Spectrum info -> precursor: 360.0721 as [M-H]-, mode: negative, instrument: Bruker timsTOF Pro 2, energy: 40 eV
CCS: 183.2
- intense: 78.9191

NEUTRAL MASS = 361.0790
FRAGMENTS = 78.9191 Br-
FORMULA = C17H20BrN3O
SMILES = O=C(NCc1ncc[nH]1)C1(c2cccc(Br)c2)CCCCC1
NAME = 1-(3-bromophenyl)-N-[(1H-imidazol-2-yl)methyl]cyclohexane-1-carboxamide
